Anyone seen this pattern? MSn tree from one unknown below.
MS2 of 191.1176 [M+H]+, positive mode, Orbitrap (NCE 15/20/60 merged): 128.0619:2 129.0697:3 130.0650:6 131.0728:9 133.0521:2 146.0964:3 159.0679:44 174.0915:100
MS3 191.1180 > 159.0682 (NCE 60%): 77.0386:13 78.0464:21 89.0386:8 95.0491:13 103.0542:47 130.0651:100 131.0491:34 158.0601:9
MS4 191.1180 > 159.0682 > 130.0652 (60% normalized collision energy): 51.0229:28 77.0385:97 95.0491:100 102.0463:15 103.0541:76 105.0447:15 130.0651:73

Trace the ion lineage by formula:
C11H15N2O+ -(CH6N)-> C10H9NO+ -(CHO)-> C9H8N+
{"formula": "C11H14N2O", "class": "Indoles and derivatives / Tryptamines and derivatives", "smiles": "Cc1[nH]c2ccc(O)cc2c1CCN", "name": "2-Methyl-5-hydroxytryptamine"}
